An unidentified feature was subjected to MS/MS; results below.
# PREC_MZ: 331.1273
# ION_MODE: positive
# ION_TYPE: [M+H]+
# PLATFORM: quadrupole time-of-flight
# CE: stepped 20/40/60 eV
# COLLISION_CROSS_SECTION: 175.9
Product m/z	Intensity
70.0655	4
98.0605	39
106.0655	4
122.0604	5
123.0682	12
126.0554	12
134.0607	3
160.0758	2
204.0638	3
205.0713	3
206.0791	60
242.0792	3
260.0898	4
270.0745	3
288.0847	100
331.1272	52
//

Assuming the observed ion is [M+H]+, M is 331.1273 - 1.0073 = 330.1200 Da.
We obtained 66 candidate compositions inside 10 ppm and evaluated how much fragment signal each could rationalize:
C11H19N6O4P -1.6 ppm, 100%
C15H17F3N2O3 +2.7 ppm, 100%
C13H14N8O3 +3.4 ppm, 100%
Although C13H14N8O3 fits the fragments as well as C15H17F3N2O3 does, the formula is C15H17F3N2O3 (+2.7 ppm, RDBE 7).
MS2 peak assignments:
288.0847 C13H13F3NO3+, loss of C2H5N
260.0898 C12H13F3NO2+, loss of C3H5NO
206.0791 C9H11F3NO+, loss of C6H7NO2
126.0554 C6H8NO2+, loss of C9H10F3NO
123.0682 C7H9NO+, loss of C8H9F3NO2
122.0604 C7H8NO+, loss of C8H10F3NO2
106.0655 C7H8N+, loss of C8H10F3NO3
98.0605 C5H8NO+, loss of C10H10F3NO2
70.0655 C4H8N+, loss of C11H10F3NO3; pyrrolinium (proline/pyrrolidine immonium)
Confirmed: Cc1ccc(NC(=O)C2CC(=O)N(C)C2)c(OCC(F)(F)F)c1 (C15H17F3N2O3).
